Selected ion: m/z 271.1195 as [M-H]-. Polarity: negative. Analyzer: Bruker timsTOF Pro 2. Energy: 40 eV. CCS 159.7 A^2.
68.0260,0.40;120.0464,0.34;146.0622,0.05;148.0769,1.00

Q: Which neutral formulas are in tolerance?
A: C14H16N4O2 (-2.0 ppm), C11H22F2O3S (+3.7 ppm), C8H21ClN4O4 (+6.0 ppm), C10H12N10 (+7.8 ppm); 20 CHNOPSFCl formulas within 10 ppm
Q: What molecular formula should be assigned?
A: C14H16N4O2
Q: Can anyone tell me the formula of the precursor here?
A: C14H15N4O2-
Q: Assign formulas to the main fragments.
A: 148.0769 C9H10NO-, 146.0622 C9H8NO-, 120.0464 C7H6NO-, 68.0260 C2H2N3-
Q: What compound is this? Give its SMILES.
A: CC(C(=O)N1CCCc2cccc(O)c21)n1cncn1
